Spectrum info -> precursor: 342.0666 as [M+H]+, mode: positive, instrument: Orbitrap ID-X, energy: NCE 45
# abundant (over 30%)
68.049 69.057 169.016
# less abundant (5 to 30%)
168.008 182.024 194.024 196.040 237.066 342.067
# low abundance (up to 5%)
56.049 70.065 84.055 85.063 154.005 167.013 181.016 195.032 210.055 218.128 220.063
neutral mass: 341.0601
precursor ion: C14H17ClN3O3S+
fragments: 169.016 C7H6ClN2O+, 69.057 C4H7N+, 68.049 C4H6N+
formula: C14H16ClN3O3S
rdbe: 8
groups: aniline nitrogen; sulfonamide; benzene ring; piperazine; aryl chloride
smiles: O=S(=O)(C1CC1)N1CCN(c2nc3cc(Cl)ccc3o2)CC1
